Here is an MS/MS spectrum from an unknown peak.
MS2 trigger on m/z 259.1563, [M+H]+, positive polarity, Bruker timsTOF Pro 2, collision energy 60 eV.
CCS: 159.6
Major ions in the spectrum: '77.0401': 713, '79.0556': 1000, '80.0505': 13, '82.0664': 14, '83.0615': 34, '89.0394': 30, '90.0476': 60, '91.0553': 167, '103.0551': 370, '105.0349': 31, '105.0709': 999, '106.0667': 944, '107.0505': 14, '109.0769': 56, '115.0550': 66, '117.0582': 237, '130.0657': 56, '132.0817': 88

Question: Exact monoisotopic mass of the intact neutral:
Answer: 258.1481
Question: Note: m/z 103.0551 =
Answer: C8H7+
Question: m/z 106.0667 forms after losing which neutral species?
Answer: C7H11N3O
Question: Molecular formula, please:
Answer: C14H18N4O
Question: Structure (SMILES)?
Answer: Cc1cnn(CCNC(C(N)=O)c2ccccc2)c1
